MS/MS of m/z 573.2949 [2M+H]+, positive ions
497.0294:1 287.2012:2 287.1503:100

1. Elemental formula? C15H18N4O2
2. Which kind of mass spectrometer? Bruker timsTOF Pro 2
3. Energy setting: 20 eV
